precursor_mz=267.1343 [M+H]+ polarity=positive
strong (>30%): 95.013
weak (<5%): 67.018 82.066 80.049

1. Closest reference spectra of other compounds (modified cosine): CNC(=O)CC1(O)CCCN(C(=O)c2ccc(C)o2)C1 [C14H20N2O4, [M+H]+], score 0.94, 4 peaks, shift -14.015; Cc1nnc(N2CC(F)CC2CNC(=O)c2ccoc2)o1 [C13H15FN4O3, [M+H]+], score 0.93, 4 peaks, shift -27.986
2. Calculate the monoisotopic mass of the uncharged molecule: 266.1267
3. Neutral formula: C13H18N2O4
4. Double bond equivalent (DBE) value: 6
5. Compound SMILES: C(=O)(NC1CC(N(CC)CC(=O)O)C1)c1ccoc1
6. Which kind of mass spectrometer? Bruker timsTOF Pro 2
7. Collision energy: 60 eV
8. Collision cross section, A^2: 158.6
